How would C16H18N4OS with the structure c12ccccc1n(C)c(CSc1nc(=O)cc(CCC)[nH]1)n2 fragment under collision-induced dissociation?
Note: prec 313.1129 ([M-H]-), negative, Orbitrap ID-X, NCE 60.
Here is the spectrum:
# dominant (over 30%)
57.9751 41.9980
# intermediate (5 to 30%)
298.0883 181.0432 177.0484 140.0042 137.0713 131.0607
